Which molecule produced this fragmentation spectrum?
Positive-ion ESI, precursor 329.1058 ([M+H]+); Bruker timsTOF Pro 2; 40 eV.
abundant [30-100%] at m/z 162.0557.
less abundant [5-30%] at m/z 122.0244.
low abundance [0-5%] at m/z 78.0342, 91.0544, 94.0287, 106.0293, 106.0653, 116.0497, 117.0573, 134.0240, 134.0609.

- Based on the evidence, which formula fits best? C18H17ClN2O2
- SMILES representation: CC1Cc2cc(Cl)ccc2N1C(=O)c1cccn(C2CC2)c1=O
